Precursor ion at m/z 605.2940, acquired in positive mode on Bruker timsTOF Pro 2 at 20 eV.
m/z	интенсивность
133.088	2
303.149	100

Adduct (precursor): [2M+H]+
Which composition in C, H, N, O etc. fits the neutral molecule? C20H18N2O
Identify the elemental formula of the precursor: C40H37N4O2+
Name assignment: 3-[1-(naphthalene-2-carbonyl)pyrrolidin-2-yl]pyridine
2D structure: O=C(c1ccc2ccccc2c1)N1CCCC1c1cccnc1
